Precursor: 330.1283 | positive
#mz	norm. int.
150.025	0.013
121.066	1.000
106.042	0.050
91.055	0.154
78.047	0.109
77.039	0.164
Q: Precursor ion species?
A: [M+H]+
Q: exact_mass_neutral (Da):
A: 329.1198
Q: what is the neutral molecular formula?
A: C17H19N3O2S
Q: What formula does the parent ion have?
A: C17H20N3O2S+
Q: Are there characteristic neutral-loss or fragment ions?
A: 121.066 = methoxybenzyl, 91.055 = benzyl/tropylium, 77.039 = phenyl
Q: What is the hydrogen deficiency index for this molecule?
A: 10
Q: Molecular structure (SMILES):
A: COc1ccc(CN(CCO)c2ncnc3scc(C)c23)cc1
Q: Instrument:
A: Bruker timsTOF Pro 2
Q: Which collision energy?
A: 60 eV
Q: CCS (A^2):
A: 178.1
